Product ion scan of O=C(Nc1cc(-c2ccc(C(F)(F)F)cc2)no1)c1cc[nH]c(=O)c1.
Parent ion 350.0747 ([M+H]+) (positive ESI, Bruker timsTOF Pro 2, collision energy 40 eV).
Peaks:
peak_mz;Rel. Int.;assignment
121.0398;1000;C6H5N2O+
165.0300;934;
139.0507;925;C6H7N2O2+
122.0243;494;
94.0288;479;C5H4NO+
184.0372;392;C9H5F3N+
212.0325;364;C10H5F3NO+
147.0192;307;
140.0345;245;
145.0269;119;C7H4F3+
142.0461;91;
119.0247;89;
103.0287;86;
78.0334;79;C5H4N+
179.0458;76;
66.0334;72;C4H4N+
111.0557;46;C5H7N2O+
93.0446;44;C5H5N2+
136.0391;39;
91.0289;36;C5H3N2+
CCS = 188.8
